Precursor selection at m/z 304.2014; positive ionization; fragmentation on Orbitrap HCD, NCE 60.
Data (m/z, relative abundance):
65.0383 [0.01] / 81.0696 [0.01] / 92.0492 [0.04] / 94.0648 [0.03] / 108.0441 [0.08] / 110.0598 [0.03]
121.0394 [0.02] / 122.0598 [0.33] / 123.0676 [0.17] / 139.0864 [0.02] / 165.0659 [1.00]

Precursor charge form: [M+H]+
Which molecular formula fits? C17H25N3O2
Top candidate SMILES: C1(NC(=O)NCc2cnccc2OC)CC1C1CCCCC1
